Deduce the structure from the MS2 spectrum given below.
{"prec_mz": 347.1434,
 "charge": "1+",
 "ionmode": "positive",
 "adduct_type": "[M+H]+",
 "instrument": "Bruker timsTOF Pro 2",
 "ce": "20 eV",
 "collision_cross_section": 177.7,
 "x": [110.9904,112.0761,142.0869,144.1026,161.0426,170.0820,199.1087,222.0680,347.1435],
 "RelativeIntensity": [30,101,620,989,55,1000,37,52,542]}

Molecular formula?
C18H22N2O3S
Contained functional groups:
ester; methoxy; urea; benzene ring; piperidine; thiophene
What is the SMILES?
COC(=O)C1CCN(C(=O)NCCc2csc3ccccc23)CC1
